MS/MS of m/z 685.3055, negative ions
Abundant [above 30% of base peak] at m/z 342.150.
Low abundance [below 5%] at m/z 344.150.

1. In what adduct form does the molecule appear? [2M-H]-
2. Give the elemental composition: C15H25N3O4S
3. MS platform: Bruker timsTOF Pro 2
4. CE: 20 eV
5. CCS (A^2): 260.9
